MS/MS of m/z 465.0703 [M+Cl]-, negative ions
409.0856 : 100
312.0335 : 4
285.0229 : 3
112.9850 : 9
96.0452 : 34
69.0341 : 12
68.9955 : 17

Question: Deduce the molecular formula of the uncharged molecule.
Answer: C21H17ClF2N4O2
Question: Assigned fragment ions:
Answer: 409.0856 C21H15ClFN4O2-, 96.0452 C5H6NO-, 69.0341 C4H5O-
Question: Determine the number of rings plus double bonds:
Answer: 14
Question: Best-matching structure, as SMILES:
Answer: c1ccc(O)c(-c2c(Cl)cc3c(N4CCN(C(=O)C=C)CC4)ncnc3c2F)c1F
Question: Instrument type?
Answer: Orbitrap ID-X, MSn scans merged into one pseudo-MS2
Question: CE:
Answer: stepped or merged NCE 15/20/40/60
